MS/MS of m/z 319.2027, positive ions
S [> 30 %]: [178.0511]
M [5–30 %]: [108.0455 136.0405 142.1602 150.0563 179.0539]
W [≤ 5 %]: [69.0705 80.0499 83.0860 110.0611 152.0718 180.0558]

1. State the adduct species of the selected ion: [M+H]+
2. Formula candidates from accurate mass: C17H31ClO3 (-2.4 ppm), C18H26N2O3 (+3.4 ppm), C16H28F2N2S (+4.1 ppm), C13H24F2N6O (-8.0 ppm), C15H27F5O (-8.7 ppm); 18 CHNOPSFCl formulas within 10 ppm
3. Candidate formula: C18H26N2O3
4. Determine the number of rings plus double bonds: 7
5. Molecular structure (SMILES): CC(=O)Nc1ccc(O)c(C(=O)N2CCCC2CCC(C)C)c1
6. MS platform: Bruker timsTOF Pro 2
7. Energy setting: 40 eV
8. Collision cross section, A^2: 176.1
